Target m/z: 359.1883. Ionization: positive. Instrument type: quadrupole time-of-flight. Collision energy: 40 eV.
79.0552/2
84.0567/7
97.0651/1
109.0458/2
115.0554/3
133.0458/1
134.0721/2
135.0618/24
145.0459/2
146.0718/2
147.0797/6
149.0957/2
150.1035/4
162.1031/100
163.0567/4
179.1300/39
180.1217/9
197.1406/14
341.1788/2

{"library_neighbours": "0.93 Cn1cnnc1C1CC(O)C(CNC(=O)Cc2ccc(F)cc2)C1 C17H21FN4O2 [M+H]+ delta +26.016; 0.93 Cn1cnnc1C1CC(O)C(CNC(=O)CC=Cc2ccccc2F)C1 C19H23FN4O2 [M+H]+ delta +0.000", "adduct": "[M+H]+", "neutral_mass": "358.1805", "candidate_formulas": "C21H27ClN2O (-0.5 ppm), C19H23FN4O2 (+1.4 ppm), C11H28ClFN8S (-5.6 ppm); 62 CHNOPSFCl formulas within 10 ppm", "formula": "C19H23FN4O2", "fragments": "180.1217 C11H15FN+; 162.1031 C9H12N3+; 135.0618 C9H8F+", "groups": "amide; alcohol; benzene ring; aryl fluoride", "smiles": "Cn1cnnc1C1CC(O)C(CNC(=O)CC=Cc2ccc(F)cc2)C1"}
